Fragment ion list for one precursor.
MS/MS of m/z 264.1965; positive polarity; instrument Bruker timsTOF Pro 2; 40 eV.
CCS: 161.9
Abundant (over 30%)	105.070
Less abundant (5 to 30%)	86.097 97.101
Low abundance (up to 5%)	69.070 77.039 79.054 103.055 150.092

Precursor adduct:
[M+H]+
Molecular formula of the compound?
C16H25NO2
SMILES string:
Cc1ccc(CC(=O)NC(CCO)C(C)(C)C)cc1
